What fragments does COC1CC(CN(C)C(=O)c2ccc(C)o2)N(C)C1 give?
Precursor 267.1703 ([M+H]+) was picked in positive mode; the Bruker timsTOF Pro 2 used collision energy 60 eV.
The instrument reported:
mz,Height (%),ion
80.0504,30,C5H6N+
81.0578,27,C5H7N+
82.0658,35,C5H8N+
84.0815,7,C5H10N+
94.0660,28,C6H8N+
96.0814,31,C6H10N+
109.0291,100,C6H5O2+
128.1076,6,C7H14NO+
